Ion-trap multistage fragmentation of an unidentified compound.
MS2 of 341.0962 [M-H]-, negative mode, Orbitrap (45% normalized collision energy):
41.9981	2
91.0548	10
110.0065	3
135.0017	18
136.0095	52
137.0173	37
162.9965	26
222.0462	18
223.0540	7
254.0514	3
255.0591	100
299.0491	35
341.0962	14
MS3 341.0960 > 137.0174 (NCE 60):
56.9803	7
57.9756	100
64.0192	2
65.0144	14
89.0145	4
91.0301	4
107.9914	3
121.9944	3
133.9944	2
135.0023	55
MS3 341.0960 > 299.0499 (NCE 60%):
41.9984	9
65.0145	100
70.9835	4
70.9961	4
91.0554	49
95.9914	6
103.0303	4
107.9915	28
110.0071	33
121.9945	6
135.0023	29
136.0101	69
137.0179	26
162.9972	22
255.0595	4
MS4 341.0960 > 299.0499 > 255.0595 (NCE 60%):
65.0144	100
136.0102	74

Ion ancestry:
C18H17N2O3S- -(C12H12O3)-> C6H5N2S-
C18H17N2O3S- -(C3H6)-> C15H11N2O3S- -(CO2)-> C14H11N2OS-
Question: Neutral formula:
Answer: C18H18N2O3S
Question: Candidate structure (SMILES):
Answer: Cc1c(C(=O)OC(C)C)sc(NC(=O)Cc2ccccc2)c1C#N
